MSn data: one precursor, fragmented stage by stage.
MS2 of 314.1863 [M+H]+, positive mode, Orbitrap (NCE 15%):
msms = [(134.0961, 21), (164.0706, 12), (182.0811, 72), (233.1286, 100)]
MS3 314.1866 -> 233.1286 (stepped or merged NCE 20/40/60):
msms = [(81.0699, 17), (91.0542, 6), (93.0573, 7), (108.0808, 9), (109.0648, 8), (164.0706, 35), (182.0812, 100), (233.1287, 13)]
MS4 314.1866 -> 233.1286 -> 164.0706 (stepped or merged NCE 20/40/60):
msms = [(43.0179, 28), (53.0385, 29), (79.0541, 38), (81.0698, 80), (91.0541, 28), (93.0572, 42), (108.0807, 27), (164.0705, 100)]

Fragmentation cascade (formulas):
C18H24N3O2+ -(C5H7N)-> C13H17N2O2+ -(C4H7N)-> C9H10NO2+
formula: C18H23N3O2
smiles: CCc1[nH]c(=O)c(C(=O)N2CCCC2c2cccn2C)cc1C
